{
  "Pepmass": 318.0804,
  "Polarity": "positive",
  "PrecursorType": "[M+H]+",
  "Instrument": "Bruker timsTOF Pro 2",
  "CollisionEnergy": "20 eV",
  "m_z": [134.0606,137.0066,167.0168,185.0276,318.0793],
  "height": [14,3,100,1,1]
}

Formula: C16H15NO4S
Fragments: 167.0168 C8H7O2S+, 137.0066 C7H5OS+, 134.0606 C8H8NO+
Smiles: O=C(O)Cc1ccccc1NC(=O)c1cc2c(s1)CCOC2
